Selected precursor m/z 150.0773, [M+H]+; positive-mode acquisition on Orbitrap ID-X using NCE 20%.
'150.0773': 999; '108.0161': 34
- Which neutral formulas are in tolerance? C6H7N5 (-0.8 ppm)
- Give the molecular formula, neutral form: C6H7N5
- What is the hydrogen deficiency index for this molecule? 6
